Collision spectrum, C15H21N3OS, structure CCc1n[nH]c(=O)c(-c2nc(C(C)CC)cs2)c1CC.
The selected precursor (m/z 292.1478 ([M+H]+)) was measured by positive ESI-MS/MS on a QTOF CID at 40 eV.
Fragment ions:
large (30-100%):
192.085, 248.087 [C12H14N3OS+], 262.101 [C13H16N3OS+], 292.149 [C15H22N3OS+]
medium (5-30%):
150.038, 163.045, 164.053, 178.098, 182.064, 194.099, 205.081, 220.080, 236.087 [C11H14N3OS+], 276.118 [C14H18N3OS+], 277.125 [C14H19N3OS+]
small (0-5%):
162.038
CCS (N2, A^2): 166.1
